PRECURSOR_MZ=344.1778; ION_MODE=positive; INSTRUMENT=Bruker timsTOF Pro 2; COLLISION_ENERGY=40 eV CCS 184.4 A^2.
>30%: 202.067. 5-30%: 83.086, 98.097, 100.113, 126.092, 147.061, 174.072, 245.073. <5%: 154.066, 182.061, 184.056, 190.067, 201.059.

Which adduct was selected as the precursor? [M+H]+
Neutral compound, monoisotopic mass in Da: 343.1696
Elemental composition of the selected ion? C19H23FN3O2+
Write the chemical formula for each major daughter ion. 245.073 C13H10FN2O2+; 202.067 C12H9FNO+; 126.092 C7H12NO+
Assignment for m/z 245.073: C13H10FN2O2+
Loss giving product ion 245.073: C6H13N
Give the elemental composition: C19H22FN3O2
Unsaturation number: 10
Which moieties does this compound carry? urea, benzene ring, pyridine, piperidine, aryl fluoride
Can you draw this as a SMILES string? CC1CCCCN1C(=O)NCc1cccnc1Oc1cccc(F)c1
